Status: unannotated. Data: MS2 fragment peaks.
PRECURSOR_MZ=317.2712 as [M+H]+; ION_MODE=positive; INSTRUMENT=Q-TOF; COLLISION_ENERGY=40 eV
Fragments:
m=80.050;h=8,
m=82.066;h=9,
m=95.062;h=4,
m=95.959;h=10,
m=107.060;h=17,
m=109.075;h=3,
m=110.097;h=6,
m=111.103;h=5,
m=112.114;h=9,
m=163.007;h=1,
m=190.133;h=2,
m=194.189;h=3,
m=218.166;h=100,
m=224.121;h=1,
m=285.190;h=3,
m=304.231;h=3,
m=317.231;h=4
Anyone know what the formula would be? C19H32N4
In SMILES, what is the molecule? CC1CCCCN1CCC1CCN(Cc2ccnc(N)c2)CC1
Can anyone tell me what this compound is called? 4-({4-[2-(2-methylpiperidin-1-yl)ethyl]piperidin-1-yl}methyl)pyridin-2-amine
